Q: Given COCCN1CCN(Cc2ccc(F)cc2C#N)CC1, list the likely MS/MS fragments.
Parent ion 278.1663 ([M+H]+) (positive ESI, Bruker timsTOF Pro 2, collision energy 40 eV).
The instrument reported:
>30%:
99.092, 134.040
5-30%:
97.076, 112.099, 70.065, 84.068, 177.083
<5%:
102.092
